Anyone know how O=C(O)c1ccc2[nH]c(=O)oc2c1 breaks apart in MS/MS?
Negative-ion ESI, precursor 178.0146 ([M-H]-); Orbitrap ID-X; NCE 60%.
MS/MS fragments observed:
30-100% at m/z 134.0242,65.9980,41.9981.
5-30% at m/z 91.0184,78.0344.
0-5% at m/z 65.0028,50.0031.
